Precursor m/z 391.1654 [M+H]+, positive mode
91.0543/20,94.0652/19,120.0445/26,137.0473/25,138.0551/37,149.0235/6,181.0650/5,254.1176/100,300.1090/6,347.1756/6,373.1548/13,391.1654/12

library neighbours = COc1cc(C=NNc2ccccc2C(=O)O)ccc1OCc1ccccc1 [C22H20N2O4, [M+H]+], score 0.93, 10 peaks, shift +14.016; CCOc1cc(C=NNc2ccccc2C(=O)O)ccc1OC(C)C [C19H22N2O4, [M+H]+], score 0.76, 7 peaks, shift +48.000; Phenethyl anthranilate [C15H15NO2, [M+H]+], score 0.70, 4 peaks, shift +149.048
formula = C23H22N2O4
diagnostic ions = 91.0543 = benzyl/tropylium
smiles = CCOc1cc(C=NNc2ccccc2C(=O)O)ccc1OCc1ccccc1
instrument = Orbitrap ID-X
collision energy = NCE 20%
